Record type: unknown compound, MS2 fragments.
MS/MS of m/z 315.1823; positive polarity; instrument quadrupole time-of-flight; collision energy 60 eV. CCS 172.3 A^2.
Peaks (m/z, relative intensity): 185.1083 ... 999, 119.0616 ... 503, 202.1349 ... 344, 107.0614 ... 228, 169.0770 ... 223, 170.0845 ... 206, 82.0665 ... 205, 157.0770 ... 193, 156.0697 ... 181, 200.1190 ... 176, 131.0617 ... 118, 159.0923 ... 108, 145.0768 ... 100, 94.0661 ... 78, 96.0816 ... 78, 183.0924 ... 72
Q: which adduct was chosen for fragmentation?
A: [M+H]+
Q: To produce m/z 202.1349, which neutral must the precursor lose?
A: C5H7NO2
Q: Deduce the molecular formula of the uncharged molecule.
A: C17H22N4O2
Q: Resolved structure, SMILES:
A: CCC(=O)NCC(=O)N1CCC(c2nc3ccccc3[nH]2)CC1
